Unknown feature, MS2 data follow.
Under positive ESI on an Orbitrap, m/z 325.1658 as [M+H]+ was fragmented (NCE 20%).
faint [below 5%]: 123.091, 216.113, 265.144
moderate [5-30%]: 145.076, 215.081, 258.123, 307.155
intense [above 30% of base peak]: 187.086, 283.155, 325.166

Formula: C18H20N4O2. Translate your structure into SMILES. C(=O)(Cn1ccc2c(NC(C)=O)cccc21)NCCn1cccc1. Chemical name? 2-[4-(acetylamino)-1H-indol-1-yl]-N-[2-(1H-pyrrol-1-yl)ethyl]acetamide.
